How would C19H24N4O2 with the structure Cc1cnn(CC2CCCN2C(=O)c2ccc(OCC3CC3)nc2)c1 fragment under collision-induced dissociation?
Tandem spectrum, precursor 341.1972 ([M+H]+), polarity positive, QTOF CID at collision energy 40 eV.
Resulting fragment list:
strong (>30%): 122.024 [C6H4NO2+] 205.098 [C11H13N2O2+]
medium (5-30%): 84.081 [C5H10N+] 176.071 [C10H10NO2+] 259.144 [C15H19N2O2+]
weak (<5%): 94.029 [C5H4NO+] 166.135 [C9H16N3+]
CCS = 192.2
